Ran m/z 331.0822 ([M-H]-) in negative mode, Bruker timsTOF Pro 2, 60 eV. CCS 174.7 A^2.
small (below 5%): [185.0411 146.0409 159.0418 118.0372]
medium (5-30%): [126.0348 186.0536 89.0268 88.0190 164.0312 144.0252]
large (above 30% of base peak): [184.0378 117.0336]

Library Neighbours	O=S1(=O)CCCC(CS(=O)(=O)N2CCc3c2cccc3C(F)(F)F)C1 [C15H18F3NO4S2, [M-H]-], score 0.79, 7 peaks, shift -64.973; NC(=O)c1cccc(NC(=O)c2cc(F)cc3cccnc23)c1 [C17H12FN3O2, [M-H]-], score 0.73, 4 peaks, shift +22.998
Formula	C16H11F3N4O
Precursor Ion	C16H10F3N4O-
Groups	amide, benzene ring, trifluoromethyl
Smiles	O=C(c1ccc2[nH]nnc2c1)N1CCc2c1cccc2C(F)(F)F
